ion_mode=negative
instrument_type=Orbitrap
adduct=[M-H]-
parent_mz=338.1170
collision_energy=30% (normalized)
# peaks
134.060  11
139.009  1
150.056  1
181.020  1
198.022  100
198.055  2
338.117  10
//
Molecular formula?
C15H21N3O4S
Groups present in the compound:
amide, sulfonamide, benzene ring
Structural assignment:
CC(=O)Nc1ccc(S(=O)(=O)NNC(=O)C2CCCCC2)cc1
